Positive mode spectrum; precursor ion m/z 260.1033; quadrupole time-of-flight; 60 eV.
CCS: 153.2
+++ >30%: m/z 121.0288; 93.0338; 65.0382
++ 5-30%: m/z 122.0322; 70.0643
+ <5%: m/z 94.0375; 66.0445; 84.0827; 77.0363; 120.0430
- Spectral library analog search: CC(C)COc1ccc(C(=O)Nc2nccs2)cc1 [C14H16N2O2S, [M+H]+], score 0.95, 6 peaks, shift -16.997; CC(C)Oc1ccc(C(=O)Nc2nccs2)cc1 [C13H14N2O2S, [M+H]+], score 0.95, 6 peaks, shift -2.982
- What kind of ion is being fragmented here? [M+H]+
- Based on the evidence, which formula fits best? C13H13N3O3
- Annotated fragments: 121.0288 C7H5O2+, 93.0338 C6H5O+, 70.0643 C4H8N+, 65.0382 C5H5+
- Hydrogen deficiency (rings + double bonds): 9
- What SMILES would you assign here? N(C(=O)c1ccccc1O)C1(c2ncon2)CCC1
